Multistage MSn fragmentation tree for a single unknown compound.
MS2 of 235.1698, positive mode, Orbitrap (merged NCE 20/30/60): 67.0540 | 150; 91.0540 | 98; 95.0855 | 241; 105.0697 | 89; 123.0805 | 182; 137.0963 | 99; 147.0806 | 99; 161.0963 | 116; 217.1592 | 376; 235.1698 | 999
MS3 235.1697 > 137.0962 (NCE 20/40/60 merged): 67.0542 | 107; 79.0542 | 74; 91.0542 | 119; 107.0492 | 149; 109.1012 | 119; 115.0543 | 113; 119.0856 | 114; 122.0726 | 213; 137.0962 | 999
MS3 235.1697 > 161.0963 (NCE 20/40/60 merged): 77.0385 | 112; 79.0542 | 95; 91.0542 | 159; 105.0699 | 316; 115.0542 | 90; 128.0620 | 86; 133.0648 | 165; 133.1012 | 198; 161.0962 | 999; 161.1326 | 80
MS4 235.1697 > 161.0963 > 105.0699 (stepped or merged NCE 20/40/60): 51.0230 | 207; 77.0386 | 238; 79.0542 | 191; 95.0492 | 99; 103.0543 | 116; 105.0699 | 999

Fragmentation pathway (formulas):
C15H23O2+ -(C6H10O)-> C9H13O+
C15H23O2+ -(C4H10O)-> C11H13O+ -(C3H4O)-> C8H9+
ADDUCT: [M+H]+
FORMULA: C15H22O2
NP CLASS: Terpenoids > Sesquiterpenoids
NAME: Isopetasol
SMILES: CC(C)=C1CC2(C)C(=CC1=O)CCC(O)C2C
